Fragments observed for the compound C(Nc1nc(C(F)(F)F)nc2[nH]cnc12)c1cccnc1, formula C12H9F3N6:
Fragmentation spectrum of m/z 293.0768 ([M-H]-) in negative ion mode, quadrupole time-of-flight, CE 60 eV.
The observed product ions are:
132.0316|100 201.0274|18 66.0109|16 105.0208|7 117.0206|3 106.0290|2
CCS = 160.5
